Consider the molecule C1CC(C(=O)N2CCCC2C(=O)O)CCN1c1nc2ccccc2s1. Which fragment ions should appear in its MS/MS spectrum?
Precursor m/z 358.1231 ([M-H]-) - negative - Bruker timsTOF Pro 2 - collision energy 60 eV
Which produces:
   mass/charge     norm. int.     assignment
--------------------------------------------
       114.056            100       C5H8NO2-
       148.011             94       C7H4N2S-
       134.006             50        C7H4NS-
       135.005             46
       108.044             28        C6H6NO-
